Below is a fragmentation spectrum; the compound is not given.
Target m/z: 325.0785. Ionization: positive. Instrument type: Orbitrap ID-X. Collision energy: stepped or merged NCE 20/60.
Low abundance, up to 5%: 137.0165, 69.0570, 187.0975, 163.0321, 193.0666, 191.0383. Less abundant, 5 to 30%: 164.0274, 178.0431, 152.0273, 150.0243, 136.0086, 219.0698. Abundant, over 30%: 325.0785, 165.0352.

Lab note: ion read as [M+H]+, so M = 325.0785 - 1.0073 = 324.0712 Da.
Formula: C13H16N4O2S2, -0.8 ppm, RDBE 8 (one of 46 candidates at 5 ppm).
Fragment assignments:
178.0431 C8H8N3S+, loss of C5H9NO2S
165.0352 C7H7N3S+, loss of C6H10NO2S
164.0274 C7H6N3S+, loss of C6H11NO2S
152.0273 C6H6N3S+, loss of C7H11NO2S
136.0086 C6H4N2S+, loss of C7H13N2O2S
Spectrum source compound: O=S(=O)(C1CC1)N1CCN(c2nc3cnccc3s2)CC1, C13H16N4O2S2.
